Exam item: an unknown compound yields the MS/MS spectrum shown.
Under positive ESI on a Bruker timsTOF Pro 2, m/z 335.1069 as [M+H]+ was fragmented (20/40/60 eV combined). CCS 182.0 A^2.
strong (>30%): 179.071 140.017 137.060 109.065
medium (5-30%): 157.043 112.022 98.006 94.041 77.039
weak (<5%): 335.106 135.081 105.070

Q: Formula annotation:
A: C16H18N2O4S
Q: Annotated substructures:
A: carboxylic acid; amide; methoxy; benzene ring; thiazole
Q: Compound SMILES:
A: COc1ccc(C(CC(=O)O)NC(=O)CCc2nccs2)cc1
Q: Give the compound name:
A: 3-(4-methoxyphenyl)-3-[3-(1,3-thiazol-2-yl)propanamido]propanoic acid
